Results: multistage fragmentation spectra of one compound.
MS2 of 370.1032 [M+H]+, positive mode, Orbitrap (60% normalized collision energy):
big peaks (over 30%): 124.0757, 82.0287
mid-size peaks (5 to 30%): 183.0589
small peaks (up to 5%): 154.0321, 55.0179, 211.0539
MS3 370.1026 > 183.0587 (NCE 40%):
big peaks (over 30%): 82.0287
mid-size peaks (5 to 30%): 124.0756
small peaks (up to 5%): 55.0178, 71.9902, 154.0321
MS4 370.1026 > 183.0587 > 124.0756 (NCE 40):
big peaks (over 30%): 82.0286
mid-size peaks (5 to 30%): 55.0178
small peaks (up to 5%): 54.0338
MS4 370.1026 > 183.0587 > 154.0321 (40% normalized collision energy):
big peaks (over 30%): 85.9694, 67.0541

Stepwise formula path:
C16H18F2N3O3S+ -(C8H7F2NO2)-> C8H11N2OS+ -(CHNS)-> C7H10NO+
C16H18F2N3O3S+ -(C8H7F2NO2)-> C8H11N2OS+ -(CH3N)-> C7H8NOS+
- Top-ranked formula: C16H17F2N3O3S
- Which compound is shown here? MMP-9-IN-1
- Canonical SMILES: CCCc1cc(=O)[nH]c(SCC(=O)Nc2ccc(OC(F)F)cc2)n1
